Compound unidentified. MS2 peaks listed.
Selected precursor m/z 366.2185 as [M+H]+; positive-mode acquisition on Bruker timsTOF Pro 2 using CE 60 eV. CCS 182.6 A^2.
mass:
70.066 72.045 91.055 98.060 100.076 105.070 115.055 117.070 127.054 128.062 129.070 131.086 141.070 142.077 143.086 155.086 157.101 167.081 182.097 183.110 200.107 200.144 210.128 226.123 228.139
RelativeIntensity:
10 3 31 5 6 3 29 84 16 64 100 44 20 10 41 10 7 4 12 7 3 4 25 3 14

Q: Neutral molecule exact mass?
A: 365.2103
Q: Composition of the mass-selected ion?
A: C22H28N3O2+
Q: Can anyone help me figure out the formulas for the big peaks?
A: 210.128 C15H16N+; 143.086 C11H11+; 131.086 C10H11+; 129.070 C10H9+; 128.062 C10H8+; 117.070 C9H9+; 115.055 C9H7+; 91.055 C7H7+
Q: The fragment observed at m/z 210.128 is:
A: C15H16N+
Q: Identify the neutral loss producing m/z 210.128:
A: C7H12N2O2
Q: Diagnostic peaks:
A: 91.055 = benzyl/tropylium
Q: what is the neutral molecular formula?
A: C22H27N3O2
Q: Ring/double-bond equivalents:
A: 11
Q: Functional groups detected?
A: urea, benzene ring, pyrrolidine
Q: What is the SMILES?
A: n1oc(C2CC2)c(NC(=O)N2CCCC2C2CCCc3ccccc32)c1C
